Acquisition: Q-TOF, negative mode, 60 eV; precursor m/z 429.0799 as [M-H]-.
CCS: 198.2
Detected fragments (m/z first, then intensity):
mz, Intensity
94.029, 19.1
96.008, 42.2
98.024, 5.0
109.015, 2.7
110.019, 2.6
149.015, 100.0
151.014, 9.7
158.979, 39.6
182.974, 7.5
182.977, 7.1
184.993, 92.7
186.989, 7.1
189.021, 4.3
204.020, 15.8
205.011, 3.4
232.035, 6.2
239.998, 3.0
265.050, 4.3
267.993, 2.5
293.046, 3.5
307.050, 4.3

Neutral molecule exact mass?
430.0851
Give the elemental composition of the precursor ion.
C22H19Cl2N2O3-
Major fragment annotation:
158.979 C7H5Cl2-, 98.024 C4H4NO2-, 94.029 C5H4NO-
What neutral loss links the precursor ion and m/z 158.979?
C15H14N2O3
Assigned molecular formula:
C22H20Cl2N2O3
In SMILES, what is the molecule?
COC(=O)C(Cc1c[nH]c2ccccc12)NC(=O)C1CC1c1ccc(Cl)cc1Cl
